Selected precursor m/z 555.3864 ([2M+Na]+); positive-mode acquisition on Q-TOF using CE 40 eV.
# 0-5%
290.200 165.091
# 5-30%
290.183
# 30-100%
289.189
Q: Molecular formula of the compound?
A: C15H26N2O2
Q: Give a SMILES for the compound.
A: C1COC2(CCCCC2)CN1C(=O)C1(N(C)C)CC1
